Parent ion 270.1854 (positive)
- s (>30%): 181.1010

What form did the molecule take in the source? [M+H]+
Possible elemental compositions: C10H25ClFN5 (-0.5 ppm), C18H23NO (+0.6 ppm), C8H21F2N7O (+2.1 ppm), C15H24FNO2 (-3.7 ppm)
State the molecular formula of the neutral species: C18H23NO
Assign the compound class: Benzenoids > Benzene and substituted derivatives > Diphenylmethanes
What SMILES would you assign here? Cc1ccccc1C(OCCN(C)C)c1ccccc1
What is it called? Lopac-O-3752
Instrument: Orbitrap ID-X
Energy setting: NCE 20%
